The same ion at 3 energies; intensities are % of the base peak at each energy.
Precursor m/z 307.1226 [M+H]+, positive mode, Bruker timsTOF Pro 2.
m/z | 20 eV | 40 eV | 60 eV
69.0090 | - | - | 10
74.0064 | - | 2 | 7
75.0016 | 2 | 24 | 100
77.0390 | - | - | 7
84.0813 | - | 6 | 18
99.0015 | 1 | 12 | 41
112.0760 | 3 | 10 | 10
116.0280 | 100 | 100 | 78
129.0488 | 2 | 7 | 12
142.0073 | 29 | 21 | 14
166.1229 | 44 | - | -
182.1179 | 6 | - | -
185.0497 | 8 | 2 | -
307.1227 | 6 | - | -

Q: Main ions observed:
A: 166.1229 C10H16NO+, 142.0073 C4H4N3OS+, 116.0280 C3H6N3S+, 99.0015 C3H3N2S+
Q: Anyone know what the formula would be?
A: C14H18N4O2S
Q: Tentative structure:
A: Cc1nnc(NC(=O)NCCOc2c(C)cccc2C)s1
Q: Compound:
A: 1-[2-(2,6-dimethylphenoxy)ethyl]-3-(5-methyl-1,3,4-thiadiazol-2-yl)urea
